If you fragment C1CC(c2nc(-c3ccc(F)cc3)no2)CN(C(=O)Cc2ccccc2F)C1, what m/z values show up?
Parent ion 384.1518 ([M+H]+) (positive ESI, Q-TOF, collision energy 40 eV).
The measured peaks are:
mass,Intensity,Ion
82.0652,3,C5H8N+
84.0814,100,C5H10N+
94.0654,4,C6H8N+
109.0453,98,C7H6F+
112.0763,70,C6H10NO+
219.0928,4,C12H12FN2O+
220.1139,7,
248.1196,14,C13H15FN3O+
Collision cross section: 178.4
